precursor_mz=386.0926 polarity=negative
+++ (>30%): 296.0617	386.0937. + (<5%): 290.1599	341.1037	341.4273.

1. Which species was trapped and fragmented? [M+HCOO]-
2. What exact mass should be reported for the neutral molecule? 341.0946
3. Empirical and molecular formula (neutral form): C16H15N5O2S
4. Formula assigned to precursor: C17H16N5O4S-
5. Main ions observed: 296.0617 C14H10N5OS-
6. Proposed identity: rac-3-(4-{1-[(1R,2R)-2-hydroxycyclobutyl]-1H-1,2,3-triazol-4-yl}-1,3-thiazol-2-yl)benzamide
7. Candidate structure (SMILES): NC(=O)c1cccc(-c2nc(-c3cn(C4CCC4O)nn3)cs2)c1
8. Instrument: Bruker timsTOF Pro 2
9. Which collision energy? 20 eV
10. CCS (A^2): 199.4
